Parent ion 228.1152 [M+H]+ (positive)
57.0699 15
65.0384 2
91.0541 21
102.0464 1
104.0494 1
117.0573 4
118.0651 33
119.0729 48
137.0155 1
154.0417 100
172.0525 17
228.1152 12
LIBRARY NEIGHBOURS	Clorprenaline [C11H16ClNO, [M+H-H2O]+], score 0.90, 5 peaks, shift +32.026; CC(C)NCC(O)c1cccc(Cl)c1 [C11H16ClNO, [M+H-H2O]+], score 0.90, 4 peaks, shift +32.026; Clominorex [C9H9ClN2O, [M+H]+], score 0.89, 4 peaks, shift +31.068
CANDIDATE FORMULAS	C12H18ClNO (+1.0 ppm), C11H18NO2P (+1.8 ppm), C8H19FNO3P (-3.2 ppm), C9H19ClFNO2 (-4.0 ppm), C10H14FN3O2 (+4.0 ppm); 6 CHNOPSFCl formulas within 5 ppm
FORMULA	C12H18ClNO
FRAGMENTS	172.0525 C8H11ClNO+, 154.0417 C8H9ClN+, 119.0729 C8H9N+, 118.0651 C8H8N+, 91.0541 C7H7+
NEUTRAL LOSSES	C4H8 (butene) to 172.0525
CLASS	Benzenoids > Benzene and substituted derivatives > Halobenzenes
SMILES	CC(C)(C)NCC(O)c1ccccc1Cl
INSTRUMENT	Orbitrap ID-X, MSn scans merged into one pseudo-MS2
COLLISION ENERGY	NCE 20/30/40/60 merged
